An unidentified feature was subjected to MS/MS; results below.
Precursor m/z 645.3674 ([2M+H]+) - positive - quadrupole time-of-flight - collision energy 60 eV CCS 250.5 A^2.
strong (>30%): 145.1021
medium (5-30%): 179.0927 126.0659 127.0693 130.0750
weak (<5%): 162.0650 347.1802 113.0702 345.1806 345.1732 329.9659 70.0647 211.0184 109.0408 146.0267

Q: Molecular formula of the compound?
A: C19H22N4O
Q: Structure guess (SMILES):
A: Cc1c(C(=O)NC2c3ccccc3CCC2C)cnn1CCC#N
